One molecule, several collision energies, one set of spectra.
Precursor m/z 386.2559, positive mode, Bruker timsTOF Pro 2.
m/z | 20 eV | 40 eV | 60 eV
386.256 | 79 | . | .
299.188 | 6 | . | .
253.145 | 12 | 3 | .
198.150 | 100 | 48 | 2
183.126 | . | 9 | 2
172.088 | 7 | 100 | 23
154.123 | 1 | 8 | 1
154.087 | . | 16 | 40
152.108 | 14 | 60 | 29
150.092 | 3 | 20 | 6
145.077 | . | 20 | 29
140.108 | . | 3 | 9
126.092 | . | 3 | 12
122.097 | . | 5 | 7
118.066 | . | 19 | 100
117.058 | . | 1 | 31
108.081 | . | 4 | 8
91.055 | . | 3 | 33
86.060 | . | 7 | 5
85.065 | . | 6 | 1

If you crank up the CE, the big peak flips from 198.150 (C11H20NO2+) to 118.066 (C8H8N+).
{"adduct": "[M+H]+", "fragments": "253.145 C15H17N4+, 198.150 C11H20NO2+, 172.088 C10H10N3+, 154.087 C8H12NO2+, 152.108 C9H14NO+, 150.092 C9H12NO+, 126.092 C7H12NO+, 118.066 C8H8N+", "formula": "C21H31N5O2", "smiles": "CCOC1CC(CNCc2ccc(-n3cncn3)c(C)c2)(N2CCOCC2)C1"}
